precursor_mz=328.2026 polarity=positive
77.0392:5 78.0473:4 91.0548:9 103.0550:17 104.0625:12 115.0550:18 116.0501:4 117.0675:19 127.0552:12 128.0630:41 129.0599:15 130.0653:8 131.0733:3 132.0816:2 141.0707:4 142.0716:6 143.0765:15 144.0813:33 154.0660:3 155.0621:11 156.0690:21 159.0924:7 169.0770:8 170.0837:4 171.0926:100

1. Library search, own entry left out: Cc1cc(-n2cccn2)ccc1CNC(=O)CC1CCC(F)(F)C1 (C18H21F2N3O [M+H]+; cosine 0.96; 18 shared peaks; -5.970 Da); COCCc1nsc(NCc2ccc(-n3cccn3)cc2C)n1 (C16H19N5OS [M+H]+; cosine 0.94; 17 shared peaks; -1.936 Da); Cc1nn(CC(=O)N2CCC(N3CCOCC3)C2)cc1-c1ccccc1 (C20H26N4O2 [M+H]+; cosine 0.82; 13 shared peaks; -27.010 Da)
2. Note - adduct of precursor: [M+H]+
3. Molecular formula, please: C19H25N3O2
4. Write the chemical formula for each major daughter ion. 171.0926 C11H11N2+, 156.0690 C10H8N2+, 144.0813 C10H10N+
5. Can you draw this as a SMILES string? Cc1cc(-n2cccn2)ccc1CNC(=O)CC1CC(OCC)C1
6. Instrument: Bruker timsTOF Pro 2
7. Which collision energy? 60 eV
8. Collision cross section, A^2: 170.7
